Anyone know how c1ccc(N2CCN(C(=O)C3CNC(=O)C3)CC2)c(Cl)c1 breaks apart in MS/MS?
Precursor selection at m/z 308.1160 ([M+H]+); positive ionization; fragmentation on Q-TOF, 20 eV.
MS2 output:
mass         Abundance    Annotation
======================================
84.045       26           C4H6NO+
124.076      35           C7H10NO+
154.042      28           C8H9ClN+
181.098      214          C9H13N2O2+
195.069      46           C10H12ClN2+
197.084      289          C10H14ClN2+
208.053      21           C11H11ClNO+
251.095      30           C13H16ClN2O+
265.074      198          C13H14ClN2O2+
279.090      730          C14H16ClN2O2+
291.089      29           C15H16ClN2O2+
308.116      999          C15H19ClN3O2+
CCS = 174.8
